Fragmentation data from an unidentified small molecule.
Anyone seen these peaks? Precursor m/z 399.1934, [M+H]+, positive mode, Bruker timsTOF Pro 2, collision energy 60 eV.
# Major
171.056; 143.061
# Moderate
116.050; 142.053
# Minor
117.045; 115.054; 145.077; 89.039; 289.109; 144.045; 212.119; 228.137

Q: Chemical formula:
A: C23H22N6O
Q: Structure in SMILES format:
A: O=C(Nc1cccc(-c2nnc3n2CCCCC3)c1)c1ccc(-n2cccn2)cc1
